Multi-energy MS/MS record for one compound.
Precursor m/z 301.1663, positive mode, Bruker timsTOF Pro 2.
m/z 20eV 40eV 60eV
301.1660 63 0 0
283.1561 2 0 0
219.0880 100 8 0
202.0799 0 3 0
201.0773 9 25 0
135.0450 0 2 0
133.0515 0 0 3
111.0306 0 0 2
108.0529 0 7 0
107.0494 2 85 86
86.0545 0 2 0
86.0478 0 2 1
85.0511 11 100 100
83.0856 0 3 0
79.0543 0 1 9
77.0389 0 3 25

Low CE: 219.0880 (C10H11N4O2+) most intense. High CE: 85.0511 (C2H5N4+) most intense.
Question: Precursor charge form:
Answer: [M+H]+
Question: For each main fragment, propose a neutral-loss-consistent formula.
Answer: 219.0880 C10H11N4O2+, 201.0773 C10H9N4O+, 107.0494 C7H7O+, 85.0511 C2H5N4+, 77.0389 C6H5+
Question: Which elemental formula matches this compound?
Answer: C16H20N4O2
Question: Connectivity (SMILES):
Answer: O=C(Cc1cccc(O)c1)Nc1ncn(C2CCCCC2)n1
